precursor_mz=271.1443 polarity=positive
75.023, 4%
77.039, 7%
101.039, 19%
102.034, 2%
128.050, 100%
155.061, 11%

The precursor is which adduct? [M+H]+. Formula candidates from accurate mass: C16H18N2O2 (+0.7 ppm), C14H23O3P (-5.4 ppm), C15H23ClO2 (-6.0 ppm), C9H23FN4S2 (+8.2 ppm); 21 CHNOPSFCl formulas within 10 ppm. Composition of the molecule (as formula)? C16H18N2O2. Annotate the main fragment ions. 155.061 C10H7N2+, 128.050 C9H6N+, 77.039 C6H5+. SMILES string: CC1(C)COCCN1C(=O)c1nccc2ccccc12. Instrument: Bruker timsTOF Pro 2. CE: 60 eV. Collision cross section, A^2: 161.9.
